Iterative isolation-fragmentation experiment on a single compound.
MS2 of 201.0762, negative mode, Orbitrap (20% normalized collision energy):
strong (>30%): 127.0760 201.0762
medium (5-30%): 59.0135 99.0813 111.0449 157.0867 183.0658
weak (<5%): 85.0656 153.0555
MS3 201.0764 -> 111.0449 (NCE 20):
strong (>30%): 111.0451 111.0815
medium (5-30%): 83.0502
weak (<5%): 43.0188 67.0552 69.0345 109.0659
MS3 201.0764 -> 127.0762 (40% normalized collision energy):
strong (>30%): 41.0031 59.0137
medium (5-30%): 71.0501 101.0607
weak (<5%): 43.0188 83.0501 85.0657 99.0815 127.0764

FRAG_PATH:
C9H13O5- -(C3H6O3)-> C6H7O2-
C9H13O5- -(C2H2O3)-> C7H11O2-
- Name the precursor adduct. [M-H]-
- Give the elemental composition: C9H14O5
- Class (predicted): Gamma butyrolactones
- Enter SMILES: CCC(C)(O)C1(C(=O)O)COC(=O)C1
